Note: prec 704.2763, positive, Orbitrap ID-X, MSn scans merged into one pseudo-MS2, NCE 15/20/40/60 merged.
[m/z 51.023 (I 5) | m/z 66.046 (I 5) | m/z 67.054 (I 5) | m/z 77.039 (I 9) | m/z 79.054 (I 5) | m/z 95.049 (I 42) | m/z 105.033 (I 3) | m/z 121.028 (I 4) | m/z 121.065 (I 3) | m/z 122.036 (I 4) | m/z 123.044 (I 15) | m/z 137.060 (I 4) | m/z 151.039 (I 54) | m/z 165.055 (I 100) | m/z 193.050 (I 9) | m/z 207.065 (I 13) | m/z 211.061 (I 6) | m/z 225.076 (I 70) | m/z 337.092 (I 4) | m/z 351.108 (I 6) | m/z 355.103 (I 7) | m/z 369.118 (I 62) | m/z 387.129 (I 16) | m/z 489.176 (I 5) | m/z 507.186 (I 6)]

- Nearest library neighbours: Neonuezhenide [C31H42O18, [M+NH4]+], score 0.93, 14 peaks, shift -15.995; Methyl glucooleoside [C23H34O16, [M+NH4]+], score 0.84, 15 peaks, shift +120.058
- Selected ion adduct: [M+NH4]+
- Proposed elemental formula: C31H42O17
- Characteristic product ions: 77.039 = phenyl
- Proposed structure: CC=C1C(OC2OC(CO)C(O)C(O)C2O)OC=C(C(=O)OC)C1CC(=O)OCC1OC(OCCc2ccc(O)cc2)C(O)C(O)C1O
- Identified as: Nuezhenide
- In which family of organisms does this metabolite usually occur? Oleaceae
